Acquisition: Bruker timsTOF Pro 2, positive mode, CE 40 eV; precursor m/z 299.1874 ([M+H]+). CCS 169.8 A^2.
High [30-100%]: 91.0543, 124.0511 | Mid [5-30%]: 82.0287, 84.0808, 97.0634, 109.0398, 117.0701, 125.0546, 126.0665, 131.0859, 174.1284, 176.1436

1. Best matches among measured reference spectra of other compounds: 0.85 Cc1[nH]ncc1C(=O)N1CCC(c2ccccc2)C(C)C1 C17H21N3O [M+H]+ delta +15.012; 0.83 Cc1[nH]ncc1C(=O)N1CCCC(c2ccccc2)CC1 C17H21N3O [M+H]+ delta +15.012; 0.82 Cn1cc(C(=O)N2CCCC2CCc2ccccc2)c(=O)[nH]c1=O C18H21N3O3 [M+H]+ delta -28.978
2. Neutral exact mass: 298.1794
3. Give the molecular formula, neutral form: C17H22N4O
4. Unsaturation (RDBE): 9
5. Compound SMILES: Cn1ncc(C(=O)N2CCCCC2Cc2ccccc2)c1N
